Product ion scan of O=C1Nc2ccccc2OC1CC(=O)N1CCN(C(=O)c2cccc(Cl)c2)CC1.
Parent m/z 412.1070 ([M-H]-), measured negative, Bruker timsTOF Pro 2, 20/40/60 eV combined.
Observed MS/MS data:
strong (>30%): 118.030 [C7H4NO-] 144.045 [C9H6NO-] 188.035 [C10H6NO3-]
medium (5-30%): 132.046 [C8H6NO-] 134.025 [C7H4NO2-] 412.109 [C21H19ClN3O4-]
weak (<5%): 108.046 [C6H6NO-]
CCS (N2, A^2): 197.4
